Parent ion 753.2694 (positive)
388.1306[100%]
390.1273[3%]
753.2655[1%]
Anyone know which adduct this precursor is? [2M+Na]+. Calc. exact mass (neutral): 365.1409. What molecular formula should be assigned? C17H23N3O4S. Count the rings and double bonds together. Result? 8. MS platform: Bruker timsTOF Pro 2. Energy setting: 20 eV. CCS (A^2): 271.3.
